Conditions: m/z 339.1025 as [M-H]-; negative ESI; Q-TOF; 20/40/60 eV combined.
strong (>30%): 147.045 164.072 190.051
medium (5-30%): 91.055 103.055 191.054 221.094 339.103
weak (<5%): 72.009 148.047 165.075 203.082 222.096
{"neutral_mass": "340.1093", "precursor_ion": "C15H19N2O5S-", "fragments": "221.094 C11H13N2O3-; 190.051 C10H8NO3-; 164.072 C9H10NO2-; 147.045 C9H7O2-; 103.055 C8H7-", "formula": "C15H20N2O5S", "rdbe": "7", "groups": "carboxylic acid; sulfone; urea; benzene ring", "smiles": "CN(C(=O)NC(Cc1ccccc1)C(=O)O)C1CCS(=O)(=O)C1"}
